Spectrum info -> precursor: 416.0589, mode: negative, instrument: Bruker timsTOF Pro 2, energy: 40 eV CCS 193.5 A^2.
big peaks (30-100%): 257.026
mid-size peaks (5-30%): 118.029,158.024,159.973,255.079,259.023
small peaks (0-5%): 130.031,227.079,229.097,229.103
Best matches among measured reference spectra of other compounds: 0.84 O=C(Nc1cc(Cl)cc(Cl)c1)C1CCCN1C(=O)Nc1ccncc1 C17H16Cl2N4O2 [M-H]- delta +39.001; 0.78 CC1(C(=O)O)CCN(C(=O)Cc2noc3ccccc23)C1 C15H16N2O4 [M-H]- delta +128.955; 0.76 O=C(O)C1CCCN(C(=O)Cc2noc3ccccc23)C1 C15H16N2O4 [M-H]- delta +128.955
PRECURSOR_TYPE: [M-H]-
Anyone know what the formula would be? C20H17Cl2N3O3
MS2 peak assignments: 257.026 C11H11Cl2N2O-, 159.973 C6H4Cl2N-, 158.024 C9H4NO2-, 130.031 C8H4NO-, 118.029 C7H4NO-
Structure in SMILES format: O=C(Nc1ccc(Cl)cc1Cl)C1CCCN1C(=O)Cc1noc2ccccc12
